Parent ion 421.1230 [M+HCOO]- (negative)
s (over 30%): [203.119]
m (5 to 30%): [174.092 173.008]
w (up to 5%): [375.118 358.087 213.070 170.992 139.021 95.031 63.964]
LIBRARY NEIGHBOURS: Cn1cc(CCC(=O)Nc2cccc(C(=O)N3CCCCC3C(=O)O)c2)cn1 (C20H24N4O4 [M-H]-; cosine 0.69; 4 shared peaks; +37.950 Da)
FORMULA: C19H21FN2O3S
PRECURSOR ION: C20H22FN2O5S-
FRAGMENTS: 203.119 C12H15N2O-; 174.092 C11H12NO-; 173.008 C7H6FO2S-; 170.992 C7H4FO2S-
SMILES: O=C(NC1CCN(S(=O)(=O)Cc2ccc(F)cc2)CC1)c1ccccc1
NAME: N-{1-[(4-fluorophenyl)methanesulfonyl]piperidin-4-yl}benzamide
INSTRUMENT: Bruker timsTOF Pro 2
COLLISION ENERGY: 40 eV
CCS: 193.6
